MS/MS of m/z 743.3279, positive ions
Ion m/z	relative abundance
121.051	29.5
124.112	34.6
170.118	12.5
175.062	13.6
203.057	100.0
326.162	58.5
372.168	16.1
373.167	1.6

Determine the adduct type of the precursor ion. [2M+H]+
Formula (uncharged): C18H21N5O4
Determine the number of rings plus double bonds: 11
Molecular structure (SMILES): O=C(O)C1CC2CCCCC2N1C(=O)CCc1nc(-c2ncccn2)no1
MS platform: Bruker timsTOF Pro 2
Which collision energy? 60 eV
CCS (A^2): 268.2
